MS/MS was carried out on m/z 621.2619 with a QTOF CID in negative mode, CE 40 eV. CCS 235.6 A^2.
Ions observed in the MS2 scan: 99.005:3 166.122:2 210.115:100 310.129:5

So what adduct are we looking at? [2M-H]-
So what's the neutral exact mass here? 311.1344
Molecular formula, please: C13H20F3NO4
Translate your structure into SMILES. O=C(O)CCC1CCCCN1C(=O)CCOCC(F)(F)F
